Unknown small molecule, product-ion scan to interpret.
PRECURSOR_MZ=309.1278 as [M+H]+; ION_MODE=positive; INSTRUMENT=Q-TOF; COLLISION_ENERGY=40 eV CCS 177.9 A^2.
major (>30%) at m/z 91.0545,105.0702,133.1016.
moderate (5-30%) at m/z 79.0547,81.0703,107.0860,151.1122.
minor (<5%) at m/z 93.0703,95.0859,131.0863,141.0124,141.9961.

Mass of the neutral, [M+H]+ basis: 309.1278 - 1.0073 = 308.1205 Da
Formula: C15H20N2O3S, +3.4 ppm, RDBE 7 (one of 43 candidates at 10 ppm).
Can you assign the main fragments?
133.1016 C10H13+, loss of C5H8N2O3S
105.0702 C8H9+, loss of C7H12N2O3S
91.0545 C7H7+, loss of C8H14N2O3S
81.0703 C6H9+, loss of C9H12N2O3S
79.0547 C6H7+, loss of C9H14N2O3S
Bond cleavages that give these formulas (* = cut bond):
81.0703 *C1CCCCC1
The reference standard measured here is 2-{[(2-cyclohexylcyclopropyl)formamido]methyl}-1,3-thiazole-4-carboxylic acid, C15H20N2O3S, O=C(O)c1csc(CNC(=O)C2CC2C2CCCCC2)n1.
